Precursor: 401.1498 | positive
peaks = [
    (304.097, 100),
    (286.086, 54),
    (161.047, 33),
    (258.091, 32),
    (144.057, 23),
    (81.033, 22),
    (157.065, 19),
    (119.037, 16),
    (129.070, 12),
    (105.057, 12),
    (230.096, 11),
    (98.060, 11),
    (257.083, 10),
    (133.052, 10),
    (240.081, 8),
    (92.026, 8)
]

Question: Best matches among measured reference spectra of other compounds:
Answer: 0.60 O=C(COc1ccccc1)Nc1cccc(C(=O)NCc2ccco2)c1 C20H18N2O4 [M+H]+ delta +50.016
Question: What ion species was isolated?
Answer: [M+H]+
Question: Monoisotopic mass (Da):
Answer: 400.1423
Question: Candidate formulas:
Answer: C14H24ClF3N6S (+0.4 ppm), C24H20N2O4 (+0.5 ppm), C14H26F2N4O3S2 (+2.7 ppm); 80 CHNOPSFCl formulas within 5 ppm
Question: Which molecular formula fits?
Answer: C24H20N2O4
Question: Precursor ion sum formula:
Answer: C24H21N2O4+
Question: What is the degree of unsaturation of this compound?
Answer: 16
Question: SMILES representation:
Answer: O=C(COc1ccc2ccccc2c1)Nc1ccccc1C(=O)NCc1ccco1
Question: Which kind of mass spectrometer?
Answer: Orbitrap ID-X, MSn scans merged into one pseudo-MS2
Question: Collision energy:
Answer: NCE 15/20/40/60 merged
